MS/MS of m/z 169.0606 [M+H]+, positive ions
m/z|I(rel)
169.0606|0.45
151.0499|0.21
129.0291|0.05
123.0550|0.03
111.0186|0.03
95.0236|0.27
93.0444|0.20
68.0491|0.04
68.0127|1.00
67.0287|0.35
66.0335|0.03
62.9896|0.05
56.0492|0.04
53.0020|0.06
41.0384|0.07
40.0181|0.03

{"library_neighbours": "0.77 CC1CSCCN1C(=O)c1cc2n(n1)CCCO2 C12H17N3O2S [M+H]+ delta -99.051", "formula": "C7H8N2O3", "name": "6,7-dihydro-5H-pyrazolo[5,1-b][1,3]oxazine-2-carboxylic acid", "smiles": "O=C(O)c1cc2n(n1)CCCO2", "instrument": "Orbitrap ID-X", "collision_energy": "NCE 60%"}
